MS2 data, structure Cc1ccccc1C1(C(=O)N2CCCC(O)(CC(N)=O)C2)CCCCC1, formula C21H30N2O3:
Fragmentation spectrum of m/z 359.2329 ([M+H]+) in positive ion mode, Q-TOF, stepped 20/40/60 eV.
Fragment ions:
77.039   3 C6H5+; 79.054   4 C6H7+; 81.070   3 C6H9+; 82.065   3 C5H8N+; 96.081   10 C6H10N+; 103.054   3 C8H7+; 105.070   100 C8H9+; 141.103   18 C7H13N2O+; 159.113   10 C7H15N2O2+; 173.133   40 C13H17+; 359.233   17 C21H31N2O3+
